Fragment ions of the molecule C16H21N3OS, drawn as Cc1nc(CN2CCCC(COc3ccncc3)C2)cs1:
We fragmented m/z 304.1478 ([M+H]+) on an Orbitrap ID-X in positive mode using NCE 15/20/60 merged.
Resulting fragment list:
s > 30 %: 112.0216,209.1107
m 5–30 %: 70.9950,155.0638,304.1480
w ≤ 5 %: 130.0322
